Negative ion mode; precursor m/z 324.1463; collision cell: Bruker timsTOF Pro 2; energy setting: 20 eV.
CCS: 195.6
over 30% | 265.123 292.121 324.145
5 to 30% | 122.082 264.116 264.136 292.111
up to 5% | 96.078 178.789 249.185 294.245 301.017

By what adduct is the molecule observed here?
[M-H]-
Report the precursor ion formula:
C17H18N5O2-
Observed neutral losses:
CH4O (methanol) to 292.121
Which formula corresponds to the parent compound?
C17H19N5O2
Identify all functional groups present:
amide, methoxy, benzene ring, indole, pyrrolidine
Suggested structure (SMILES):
COC1CN(C(=O)c2cccc3cc[nH]c23)CC1c1cn(C)nn1
